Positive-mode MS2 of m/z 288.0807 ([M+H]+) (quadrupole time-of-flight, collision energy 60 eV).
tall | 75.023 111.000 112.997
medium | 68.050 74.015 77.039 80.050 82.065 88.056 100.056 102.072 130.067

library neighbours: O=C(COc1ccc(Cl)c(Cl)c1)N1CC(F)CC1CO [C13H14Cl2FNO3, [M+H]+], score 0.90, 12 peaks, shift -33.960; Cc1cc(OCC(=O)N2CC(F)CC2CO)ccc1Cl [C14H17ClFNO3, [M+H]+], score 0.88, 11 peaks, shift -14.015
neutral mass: 287.0724
formula: C13H15ClFNO3
fragments: 111.000 C6H4Cl+, 77.039 C6H5+, 75.023 C6H3+
groups: amide; alcohol; benzene ring; pyrrolidine; aryl chloride
name: 2-(4-chlorophenoxy)-1-[(2S,4S)-4-fluoro-2-(hydroxymethyl)pyrrolidin-1-yl]ethan-1-one
smiles: O=C(COc1ccc(Cl)cc1)N1CC(F)CC1CO
